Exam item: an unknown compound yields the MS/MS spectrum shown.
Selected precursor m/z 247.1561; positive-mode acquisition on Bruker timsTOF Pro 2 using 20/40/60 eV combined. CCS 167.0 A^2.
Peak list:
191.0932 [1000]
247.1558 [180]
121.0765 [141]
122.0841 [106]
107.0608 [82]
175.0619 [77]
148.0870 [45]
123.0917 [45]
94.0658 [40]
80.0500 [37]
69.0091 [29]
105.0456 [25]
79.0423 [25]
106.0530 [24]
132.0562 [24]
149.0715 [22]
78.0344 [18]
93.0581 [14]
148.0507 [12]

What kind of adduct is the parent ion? [M+H]+. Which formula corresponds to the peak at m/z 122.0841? C7H10N2+. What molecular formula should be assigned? C13H18N4O. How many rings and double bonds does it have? 7. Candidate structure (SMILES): CN(C)c1cncc(-c2nc(C(C)(C)C)no2)c1.
